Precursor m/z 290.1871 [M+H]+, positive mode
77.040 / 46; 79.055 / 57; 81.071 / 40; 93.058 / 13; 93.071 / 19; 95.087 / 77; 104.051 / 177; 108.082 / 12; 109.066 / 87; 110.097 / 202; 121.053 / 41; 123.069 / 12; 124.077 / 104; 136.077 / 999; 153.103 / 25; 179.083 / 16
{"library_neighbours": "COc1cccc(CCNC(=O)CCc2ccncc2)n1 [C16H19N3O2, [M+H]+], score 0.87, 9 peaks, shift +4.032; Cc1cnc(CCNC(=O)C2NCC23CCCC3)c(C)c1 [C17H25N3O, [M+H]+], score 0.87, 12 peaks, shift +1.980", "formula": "C16H23N3O2", "fragments": "136.077 C8H10NO+; 124.077 C7H10NO+; 110.097 C7H12N+; 109.066 C7H9O+; 104.051 C7H6N+; 95.087 C7H11+; 79.055 C6H7+; 77.040 C6H5+", "smiles": "COc1cc(CCNC(=O)C2NCC23CCCC3)ccn1", "instrument": "Bruker timsTOF Pro 2", "collision_energy": "40 eV", "ccs": "168.7"}
